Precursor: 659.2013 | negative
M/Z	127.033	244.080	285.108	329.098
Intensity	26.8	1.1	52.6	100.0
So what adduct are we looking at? [2M-H]-
Neutral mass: 330.1038
Proposed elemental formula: C17H18N2O3S
Which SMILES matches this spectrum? O=C(O)c1csc(CCNC(=O)C2CCCc3ccccc32)n1
Give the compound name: 2-{2-[(1,2,3,4-tetrahydronaphthalen-1-yl)formamido]ethyl}-1,3-thiazole-4-carboxylic acid
Instrument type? Bruker timsTOF Pro 2
Collision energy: 20/40/60 eV combined
Collision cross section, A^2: 246.4
